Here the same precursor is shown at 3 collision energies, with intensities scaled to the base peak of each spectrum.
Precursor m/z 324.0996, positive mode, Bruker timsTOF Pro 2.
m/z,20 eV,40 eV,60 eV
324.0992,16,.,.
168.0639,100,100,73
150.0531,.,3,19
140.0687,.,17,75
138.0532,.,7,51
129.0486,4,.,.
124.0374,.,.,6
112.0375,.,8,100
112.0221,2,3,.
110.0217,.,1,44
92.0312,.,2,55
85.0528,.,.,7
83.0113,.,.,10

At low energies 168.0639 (C6H9F3NO+) dominates the spectrum; 112.0375 (C3H5F3N+) does so at high energies.
{"adduct": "[M+H]+", "fragments": "168.0639 C6H9F3NO+; 150.0531 C6H7F3N+; 140.0687 C5H9F3N+; 138.0532 C5H7F3N+; 112.0375 C3H5F3N+; 110.0217 C3H3F3N+; 92.0312 C3H4F2N+", "formula": "C12H16F3N3O2S", "smiles": "CC(NC(=O)C1COCCN1CC(F)(F)F)c1nccs1", "name": "N-[1-(1,3-thiazol-2-yl)ethyl]-4-(2,2,2-trifluoroethyl)morpholine-3-carboxamide"}
